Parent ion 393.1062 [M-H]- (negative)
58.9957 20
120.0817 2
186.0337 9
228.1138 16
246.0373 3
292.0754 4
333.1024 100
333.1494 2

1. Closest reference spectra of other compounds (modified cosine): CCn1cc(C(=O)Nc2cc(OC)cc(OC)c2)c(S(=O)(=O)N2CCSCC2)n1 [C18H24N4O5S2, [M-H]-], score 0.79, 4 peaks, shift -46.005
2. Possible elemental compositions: C13H19FN4O9 (-0.3 ppm), C17H22N4O3S2 (+0.4 ppm), C15H26Cl2F2O5 (+2.4 ppm), C19H23ClN2O3S (+4.3 ppm); 94 CHNOPSFCl formulas within 5 ppm
3. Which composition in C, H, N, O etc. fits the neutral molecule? C17H22N4O3S2
4. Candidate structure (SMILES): Cc1cc(C)cc(NC(=O)c2cn(C)nc2S(=O)(=O)N2CCSCC2)c1
5. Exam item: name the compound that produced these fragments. N-(3,5-DIMETHYLPHENYL)-1-METHYL-3-(THIOMORPHOLINE-4-SULFONYL)-1H-PYRAZOLE-4-CARBOXAMIDE
6. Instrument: Orbitrap ID-X
7. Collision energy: NCE 30%
